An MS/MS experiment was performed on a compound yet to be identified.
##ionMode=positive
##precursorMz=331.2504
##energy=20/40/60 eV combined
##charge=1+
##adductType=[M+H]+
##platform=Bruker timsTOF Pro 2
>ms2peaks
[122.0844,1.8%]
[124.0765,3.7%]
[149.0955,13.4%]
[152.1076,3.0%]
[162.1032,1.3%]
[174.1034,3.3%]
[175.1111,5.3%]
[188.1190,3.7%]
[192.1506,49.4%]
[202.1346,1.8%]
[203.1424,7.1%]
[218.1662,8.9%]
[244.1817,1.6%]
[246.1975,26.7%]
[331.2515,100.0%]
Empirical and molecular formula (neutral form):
C19H30N4O
Identify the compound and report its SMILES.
c1(C)nc(N2CCC(N3CCCC3=O)CC2)nc(C)c1CC(C)C
Which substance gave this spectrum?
1-{1-[4,6-dimethyl-5-(2-methylpropyl)pyrimidin-2-yl]piperidin-4-yl}pyrrolidin-2-one
